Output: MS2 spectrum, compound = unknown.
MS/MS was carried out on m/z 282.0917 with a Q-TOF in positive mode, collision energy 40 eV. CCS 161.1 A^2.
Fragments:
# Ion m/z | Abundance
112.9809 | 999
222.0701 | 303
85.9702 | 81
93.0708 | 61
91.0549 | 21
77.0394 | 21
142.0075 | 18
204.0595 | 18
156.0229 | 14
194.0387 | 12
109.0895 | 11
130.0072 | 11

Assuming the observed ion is [M+H]+, M is 282.0917 - 1.0073 = 281.0844 Da.
Candidates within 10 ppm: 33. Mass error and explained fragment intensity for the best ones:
C10H20NO4PS -2.3 ppm, 100%
C12H15N3O3S +3.6 ppm, 100%
C10H17FNO5P +5.6 ppm, 100%
Result: C12H15N3O3S (+3.6 ppm, RDBE 7). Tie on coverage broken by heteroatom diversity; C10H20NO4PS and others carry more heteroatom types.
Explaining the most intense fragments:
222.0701 C10H12N3OS+, loss of acetic acid (C2H4O2)
112.9809 C3HN2OS+, loss of C9H15NO2
93.0708 C7H9+, loss of C5H7N3O3S
Here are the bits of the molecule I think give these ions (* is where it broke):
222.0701 *C1CC2(CCC2)CN1C(=O)c1cnsn1
112.9809 *C(=O)c1cnsn1
Structure: O=C(O)CC1CC2(CCC2)CN1C(=O)c1cnsn1 (C12H15N3O3S).
